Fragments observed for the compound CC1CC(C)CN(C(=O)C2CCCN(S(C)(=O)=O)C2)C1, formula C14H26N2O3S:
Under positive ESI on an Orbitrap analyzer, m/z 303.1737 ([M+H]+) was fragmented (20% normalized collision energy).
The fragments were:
S (over 30%): [303.173, 114.127]
M (5 to 30%): [162.058]
W (up to 5%): [123.024, 208.063, 124.027]
